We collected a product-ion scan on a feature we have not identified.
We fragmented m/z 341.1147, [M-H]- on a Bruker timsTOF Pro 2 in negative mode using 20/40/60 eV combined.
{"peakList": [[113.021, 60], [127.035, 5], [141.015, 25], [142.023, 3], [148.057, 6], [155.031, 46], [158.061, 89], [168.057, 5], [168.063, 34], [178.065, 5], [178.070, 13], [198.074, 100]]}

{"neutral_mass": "342.1214", "precursor_ion": "C16H19F2N2O2S-", "fragments": "198.074 C10H10F2NO-; 168.063 C9H8F2N-; 158.061 C10H8NO-; 155.031 C8H5F2O-; 148.057 C9H7FN-; 113.021 C6H3F2-", "formula": "C16H20F2N2O2S", "rdbe": "7", "groups": "urea; thioether; benzene ring; morpholine; aryl fluoride", "smiles": "O=C(NC1CCSCC1)N1CCOC(c2ccc(F)c(F)c2)C1"}
